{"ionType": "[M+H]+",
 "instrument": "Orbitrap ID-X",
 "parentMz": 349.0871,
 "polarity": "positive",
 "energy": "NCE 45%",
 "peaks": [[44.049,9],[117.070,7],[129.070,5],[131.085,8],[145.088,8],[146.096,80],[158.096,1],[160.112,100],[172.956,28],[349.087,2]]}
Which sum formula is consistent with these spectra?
C18H18Cl2N2O
Best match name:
BPR1M97
Give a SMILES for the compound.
CN1CCc2ccccc2C1CNC(=O)c1ccc(Cl)c(Cl)c1
